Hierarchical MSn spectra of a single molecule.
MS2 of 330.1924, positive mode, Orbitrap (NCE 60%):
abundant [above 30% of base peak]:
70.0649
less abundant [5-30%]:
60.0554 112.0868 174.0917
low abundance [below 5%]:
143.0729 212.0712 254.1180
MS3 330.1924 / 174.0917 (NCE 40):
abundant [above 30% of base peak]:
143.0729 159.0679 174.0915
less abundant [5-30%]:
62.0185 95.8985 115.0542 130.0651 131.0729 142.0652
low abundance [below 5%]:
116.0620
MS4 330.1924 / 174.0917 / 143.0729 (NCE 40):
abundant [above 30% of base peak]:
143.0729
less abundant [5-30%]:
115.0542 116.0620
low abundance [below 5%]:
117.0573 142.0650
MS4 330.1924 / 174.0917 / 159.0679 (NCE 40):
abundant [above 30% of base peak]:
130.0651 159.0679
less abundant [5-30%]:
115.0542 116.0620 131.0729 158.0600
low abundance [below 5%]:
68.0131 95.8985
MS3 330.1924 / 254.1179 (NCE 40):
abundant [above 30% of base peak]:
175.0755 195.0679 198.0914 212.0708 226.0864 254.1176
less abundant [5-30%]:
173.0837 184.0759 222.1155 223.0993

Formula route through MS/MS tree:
C17H24N5O2+, minus C6H12N4O gives C11H12NO+, minus CH3O gives C10H9N+
C17H24N5O2+, minus C6H12N4O gives C11H12NO+, minus CH3 gives C10H9NO+
C17H24N5O2+, minus CH8N4 gives C16H16NO2+
ADDUCT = [M+H]+
FORMULA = C17H23N5O2
SMILES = COc1cc(NC(=O)C(N)CCCN=C(N)N)cc2ccccc12
NAME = H-Arg-4MbetaNA
